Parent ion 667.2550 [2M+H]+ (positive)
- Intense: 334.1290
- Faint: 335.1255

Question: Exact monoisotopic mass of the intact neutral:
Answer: 333.1226
Question: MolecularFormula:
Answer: C18H15N5O2
Question: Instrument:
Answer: Bruker timsTOF Pro 2
Question: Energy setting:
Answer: 20 eV
Question: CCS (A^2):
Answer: 239.4
